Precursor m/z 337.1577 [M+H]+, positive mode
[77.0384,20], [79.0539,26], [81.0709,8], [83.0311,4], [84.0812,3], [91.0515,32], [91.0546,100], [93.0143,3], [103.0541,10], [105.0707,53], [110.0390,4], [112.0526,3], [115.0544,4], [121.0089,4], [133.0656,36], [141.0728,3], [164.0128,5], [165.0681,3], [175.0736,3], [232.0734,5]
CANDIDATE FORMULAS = C20H20F4 (+0.9 ppm), C17H24N2O3S (-1.0 ppm), C25H20O (-3.0 ppm), C22H21FO2 (-6.4 ppm); 51 CHNOPSFCl formulas within 10 ppm
FORMULA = C17H24N2O3S
FRAGMENTS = 133.0656 C9H9O+; 115.0544 C9H7+; 105.0707 C8H9+; 103.0541 C8H7+; 91.0546 C7H7+; 77.0384 C6H5+
DIAGNOSTIC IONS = 84.0812 = tetrahydropyridinium (piperidine type), 77.0384 = phenyl
SMILES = Cc1ccc(C(=O)NC2CCN(S(=O)(=O)C3CC3)CC2)cc1C
INSTRUMENT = Bruker timsTOF Pro 2
COLLISION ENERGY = 60 eV
CCS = 176.9
